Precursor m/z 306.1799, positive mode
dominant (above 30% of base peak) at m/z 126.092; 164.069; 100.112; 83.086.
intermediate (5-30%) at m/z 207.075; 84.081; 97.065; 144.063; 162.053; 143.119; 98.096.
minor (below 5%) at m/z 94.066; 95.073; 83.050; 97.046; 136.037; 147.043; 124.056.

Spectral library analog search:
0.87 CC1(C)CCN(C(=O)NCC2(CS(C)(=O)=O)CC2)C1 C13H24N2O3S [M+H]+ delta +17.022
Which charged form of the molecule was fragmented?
[M+H]+
Best-fit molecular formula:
C14H22F3N3O
Ring/double-bond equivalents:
4
Candidate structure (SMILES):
CC1CCN(C(=O)NCC23CNCC2(C(F)(F)F)C3)CC1
Proposed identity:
rac-4-methyl-N-{[(1R,5S)-5-(trifluoromethyl)-3-azabicyclo[3.1.0]hexan-1-yl]methyl}piperidine-1-carboxamide
Instrument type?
Bruker timsTOF Pro 2
Energy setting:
40 eV
CCS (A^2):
166.1
